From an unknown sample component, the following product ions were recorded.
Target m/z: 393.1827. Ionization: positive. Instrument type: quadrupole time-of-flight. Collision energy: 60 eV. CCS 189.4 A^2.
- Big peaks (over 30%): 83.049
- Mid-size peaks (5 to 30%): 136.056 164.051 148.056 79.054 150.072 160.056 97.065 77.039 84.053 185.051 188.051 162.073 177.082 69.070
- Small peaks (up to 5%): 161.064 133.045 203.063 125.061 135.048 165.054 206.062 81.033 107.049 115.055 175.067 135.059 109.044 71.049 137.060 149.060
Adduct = [M+H]+
Precursor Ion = C20H26FN2O5+
Fragments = 150.072 C9H9FN+; 148.056 C9H7FN+; 136.056 C8H7FN+; 83.049 C5H7O+; 79.054 C6H7+
Diagnostic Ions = 77.039 = phenyl
Formula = C20H25FN2O5
Rdbe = 9
Groups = carboxylic acid, amide, benzene ring, indole, aryl fluoride
Smiles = CCOC1COCCC1CC(=O)NC(Cc1c[nH]c2cc(F)ccc12)C(=O)O
